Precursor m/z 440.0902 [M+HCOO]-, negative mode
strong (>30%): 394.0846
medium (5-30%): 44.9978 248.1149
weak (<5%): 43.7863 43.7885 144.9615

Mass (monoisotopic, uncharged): 395.0916. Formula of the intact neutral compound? C17H19Cl2N5O2. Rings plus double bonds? 10. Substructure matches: amide; benzene ring; pyrrolidine; aryl chloride. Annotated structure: Cc1nnc(CNC(=O)C2CCCN2C(=O)c2cc(Cl)ccc2Cl)n1C. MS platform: Orbitrap ID-X. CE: 15% (normalized).
